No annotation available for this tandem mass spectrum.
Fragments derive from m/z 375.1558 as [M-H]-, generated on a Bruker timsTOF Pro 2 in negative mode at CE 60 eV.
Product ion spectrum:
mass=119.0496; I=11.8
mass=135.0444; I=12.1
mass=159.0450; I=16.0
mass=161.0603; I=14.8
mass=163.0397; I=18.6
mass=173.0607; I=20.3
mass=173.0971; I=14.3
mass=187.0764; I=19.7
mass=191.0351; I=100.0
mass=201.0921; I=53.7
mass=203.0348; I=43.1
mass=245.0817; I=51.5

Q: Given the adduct [M-H]-, what is the neutral mass? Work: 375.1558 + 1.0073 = 376.1631 Da.
Candidates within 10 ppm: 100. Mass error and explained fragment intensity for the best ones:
C17H26F2N2O3S -0.4 ppm, 100%
C19H24N2O6 -1.0 ppm, 100%
C13H25N6O5P +1.8 ppm, 89%
C20H25FN2O2S +2.7 ppm, 95%
C12H24N8O4S -2.8 ppm, 89%
Rather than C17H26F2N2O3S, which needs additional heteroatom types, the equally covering C19H24N2O6 is selected (-1.0 ppm, RDBE 9).
Peak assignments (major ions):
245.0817 C14H13O4-, loss of C5H10N2O2
201.0921 C13H13O2-, loss of C6H10N2O4
191.0351 C10H7O4-, loss of C9H16N2O2
187.0764 C12H11O2-, loss of C7H12N2O4
173.0607 C11H9O2-, loss of C8H14N2O4
Structural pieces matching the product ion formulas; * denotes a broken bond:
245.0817 *C(C)=CCc1c(O)c2c(c(C)c1OC)COC2=O
191.0351 *c1c(O)c2c(c(C)c1OC)COC2=O
Everything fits N-(carbamoylmethyl)-6-(4-hydroxy-6-methoxy-7-methyl-3-oxo-1,3-dihydro-2-benzofuran-5-yl)-4-methylhex-4-enamide, C19H24N2O6, SMILES COc1c(C)c2c(c(O)c1CC=C(C)CCC(=O)NCC(N)=O)C(=O)OC2.
